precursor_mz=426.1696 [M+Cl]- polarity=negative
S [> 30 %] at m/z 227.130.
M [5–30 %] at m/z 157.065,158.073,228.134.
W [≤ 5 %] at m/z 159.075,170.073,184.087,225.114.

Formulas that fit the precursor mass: C22H25N5O2 (-1.6 ppm), C11H28ClF2N9O2 (-5.3 ppm), C13H32Cl2FN7O (-7.0 ppm), C13H30FN3O9 (+9.2 ppm), C15H27F2N7OS (+9.2 ppm); 62 CHNOPSFCl formulas within 10 ppm
State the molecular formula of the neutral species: C22H25N5O2
Fragment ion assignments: 227.130 C13H15N4-; 225.114 C13H13N4-; 158.073 C9H8N3-
Can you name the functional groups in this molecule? alcohol, urea, benzene ring, piperidine
Give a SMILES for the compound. c1cccc(-c2nc(C3CCCN(C(=O)NCc4cccc(CO)c4)C3)n[nH]2)c1
Chemical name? N-{[3-(hydroxymethyl)phenyl]methyl}-3-(5-phenyl-1H-1,2,4-triazol-3-yl)piperidine-1-carboxamide
Instrument: Bruker timsTOF Pro 2
CE: 60 eV
CCS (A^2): 287.7
